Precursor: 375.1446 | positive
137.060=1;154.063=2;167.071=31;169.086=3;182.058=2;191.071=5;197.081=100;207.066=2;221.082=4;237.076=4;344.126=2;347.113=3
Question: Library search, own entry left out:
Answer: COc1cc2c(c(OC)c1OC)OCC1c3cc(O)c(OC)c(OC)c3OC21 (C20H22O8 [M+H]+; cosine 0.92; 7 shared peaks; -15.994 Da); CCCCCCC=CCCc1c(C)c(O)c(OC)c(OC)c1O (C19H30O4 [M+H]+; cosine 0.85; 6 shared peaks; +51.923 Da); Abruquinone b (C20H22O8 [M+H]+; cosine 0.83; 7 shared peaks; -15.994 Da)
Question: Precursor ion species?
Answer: [M+H]+
Question: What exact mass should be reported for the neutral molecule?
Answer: 374.1366
Question: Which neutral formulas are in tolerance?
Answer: C17H23FO8 (-1.0 ppm), C21H18N4O3 (-1.5 ppm), C20H22O7 (+2.1 ppm), C11H27N4O6PS (-4.2 ppm); 55 CHNOPSFCl formulas within 5 ppm
Question: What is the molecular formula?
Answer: C20H22O7
Question: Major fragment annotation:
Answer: 237.076 C12H13O5+, 221.082 C12H13O4+, 197.081 C10H13O4+, 191.071 C11H11O3+, 167.071 C9H11O3+
Question: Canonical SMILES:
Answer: COc1cc2c(cc1OC)C1Oc3c(cc(OC)c(OC)c3OC)C1CO2
Question: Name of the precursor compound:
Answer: 2,3,8,9,10-pentamethoxy-6a,11a-dihydro-6H-[1]benzofuro[3,2-c]chromene
Question: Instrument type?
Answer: Orbitrap ID-X
Question: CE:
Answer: NCE 30
